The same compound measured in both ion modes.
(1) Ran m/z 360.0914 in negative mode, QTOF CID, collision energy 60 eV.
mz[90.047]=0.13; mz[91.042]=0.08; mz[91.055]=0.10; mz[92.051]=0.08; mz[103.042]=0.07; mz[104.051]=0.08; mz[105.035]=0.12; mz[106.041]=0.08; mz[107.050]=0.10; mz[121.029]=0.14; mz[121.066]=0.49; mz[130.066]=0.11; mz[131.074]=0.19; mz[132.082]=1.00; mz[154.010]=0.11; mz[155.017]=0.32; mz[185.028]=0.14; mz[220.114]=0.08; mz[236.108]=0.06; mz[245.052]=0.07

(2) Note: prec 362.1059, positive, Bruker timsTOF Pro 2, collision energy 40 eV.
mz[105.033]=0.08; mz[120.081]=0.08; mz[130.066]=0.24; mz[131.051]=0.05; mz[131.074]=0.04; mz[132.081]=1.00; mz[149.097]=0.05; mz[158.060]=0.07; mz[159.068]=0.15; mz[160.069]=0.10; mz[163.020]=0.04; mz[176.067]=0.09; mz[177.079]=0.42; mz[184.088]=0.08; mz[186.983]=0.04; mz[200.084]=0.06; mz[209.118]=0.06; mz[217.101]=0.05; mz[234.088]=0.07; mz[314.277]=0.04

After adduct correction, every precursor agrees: 361.0987 from 360.0914 as [M-H]-; 361.0986 from 362.1059 as [M+H]+.
{"formula": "C18H19NO5S", "fragments": "from the [M-H]- precursor, 185.028 C8H9O3S-; 155.017 C7H7O2S-; 132.082 C9H10N-; 131.074 C9H9N-; 121.066 C8H9O-", "smiles": "COCc1ccc(S(=O)(=O)Nc2ccc(C3CC3C(=O)O)cc2)cc1"}
